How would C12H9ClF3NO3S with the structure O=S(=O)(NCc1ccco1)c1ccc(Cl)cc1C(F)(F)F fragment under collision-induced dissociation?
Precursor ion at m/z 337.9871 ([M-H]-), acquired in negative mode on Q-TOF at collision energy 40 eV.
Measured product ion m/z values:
mz,intensity,formula
63.9630,7,O2S-
64.9709,14,HO2S-
68.9973,10,
174.9625,7,C6H4ClO2S-
177.0117,5,
178.9881,100,C7H3ClF3-
193.9992,14,
206.0178,9,
234.0142,7,
